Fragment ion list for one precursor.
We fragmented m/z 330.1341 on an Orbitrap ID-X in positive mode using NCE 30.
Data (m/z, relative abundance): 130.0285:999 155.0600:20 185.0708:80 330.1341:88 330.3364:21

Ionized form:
[M+H]+
Give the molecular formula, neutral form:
C19H15N5O
Groups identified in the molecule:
amide; nitrile; benzene ring
Elucidated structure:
N#Cc1cccc(C(=O)N2CC(n3cc(-c4ccccc4)nn3)C2)c1
